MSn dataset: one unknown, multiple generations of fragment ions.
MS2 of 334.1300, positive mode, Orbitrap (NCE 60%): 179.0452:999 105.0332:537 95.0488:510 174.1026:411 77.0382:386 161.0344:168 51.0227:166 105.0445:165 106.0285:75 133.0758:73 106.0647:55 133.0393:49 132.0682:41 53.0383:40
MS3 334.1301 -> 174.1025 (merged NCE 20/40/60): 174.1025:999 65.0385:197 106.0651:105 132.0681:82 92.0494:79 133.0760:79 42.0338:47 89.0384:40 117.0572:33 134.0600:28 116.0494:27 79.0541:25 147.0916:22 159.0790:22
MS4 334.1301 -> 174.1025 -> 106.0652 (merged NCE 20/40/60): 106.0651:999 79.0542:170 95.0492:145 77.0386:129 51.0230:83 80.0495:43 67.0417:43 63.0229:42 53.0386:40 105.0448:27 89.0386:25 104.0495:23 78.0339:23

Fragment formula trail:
C18H16N5O2+ -(C8H4N2O2)-> C10H12N3+
1. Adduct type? [M+H]+
2. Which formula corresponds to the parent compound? C18H15N5O2
3. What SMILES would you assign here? O=C(Nc1cccc(-n2ccc(C)n2)c1)c1cc(-c2ccoc2)n[nH]1
